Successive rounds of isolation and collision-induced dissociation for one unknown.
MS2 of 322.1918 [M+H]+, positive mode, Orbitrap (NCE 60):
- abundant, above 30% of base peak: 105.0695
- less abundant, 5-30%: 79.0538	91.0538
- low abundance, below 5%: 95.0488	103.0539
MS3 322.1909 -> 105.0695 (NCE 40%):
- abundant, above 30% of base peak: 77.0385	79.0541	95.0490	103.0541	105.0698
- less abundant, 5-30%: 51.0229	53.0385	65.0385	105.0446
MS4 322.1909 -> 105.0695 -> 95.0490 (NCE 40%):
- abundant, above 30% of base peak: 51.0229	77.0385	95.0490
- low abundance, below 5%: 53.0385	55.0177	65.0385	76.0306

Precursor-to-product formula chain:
C20H24N3O+ -(C12H15N3O)-> C8H9+
1. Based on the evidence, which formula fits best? C20H23N3O
2. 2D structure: Cc1ccccc1CN1CCCC(COc2cc(C#N)ccn2)C1
